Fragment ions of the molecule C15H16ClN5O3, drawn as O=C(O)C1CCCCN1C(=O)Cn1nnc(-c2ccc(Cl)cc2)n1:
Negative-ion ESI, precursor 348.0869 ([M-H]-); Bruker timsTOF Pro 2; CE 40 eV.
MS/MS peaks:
# Product m/z | RelativeIntensity | assignment
219.006 | 2 | C9H4ClN4O-
179.013 | 36 | C7H4ClN4-
151.007 | 100 | 
128.071 | 11 | C6H10NO2-
CCS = 189.5
